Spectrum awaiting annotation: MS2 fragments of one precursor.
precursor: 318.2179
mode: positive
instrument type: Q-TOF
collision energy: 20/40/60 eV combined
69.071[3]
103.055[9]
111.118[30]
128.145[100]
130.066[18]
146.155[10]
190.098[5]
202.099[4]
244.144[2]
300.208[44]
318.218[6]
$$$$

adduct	[M+H]+
precursor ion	C18H28N3O2+
formula	C18H27N3O2
smiles	C(C)(C)C(O)C(C)(C)CNC(=O)NC(C)c1cccc(C#N)c1
